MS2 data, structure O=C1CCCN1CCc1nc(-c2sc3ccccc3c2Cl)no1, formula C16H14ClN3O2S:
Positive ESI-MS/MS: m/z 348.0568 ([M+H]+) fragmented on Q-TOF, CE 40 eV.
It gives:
70.066 5 = C4H8N+ | 86.061 8 = C4H8NO+
98.061 100 = C5H8NO+ | 140.071 6
